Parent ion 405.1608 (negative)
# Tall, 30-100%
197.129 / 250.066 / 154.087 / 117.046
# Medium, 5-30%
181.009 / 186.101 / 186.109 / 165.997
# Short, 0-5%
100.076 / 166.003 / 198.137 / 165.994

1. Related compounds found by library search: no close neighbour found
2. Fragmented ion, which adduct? [M-H]-
3. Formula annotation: C19H26N4O4S
4. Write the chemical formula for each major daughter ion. 197.129 C10H17N2O2-, 181.009 C7H5N2O2S-, 165.997 C7H4NO2S-, 154.087 C8H12NO2-, 100.076 C5H10NO-
5. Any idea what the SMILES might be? CC(NC(=O)C(C)(C)C)C(=O)N1CCN(S(=O)(=O)c2ccc(C#N)cc2)CC1
6. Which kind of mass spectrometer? Bruker timsTOF Pro 2
7. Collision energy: 40 eV
8. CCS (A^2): 190.7
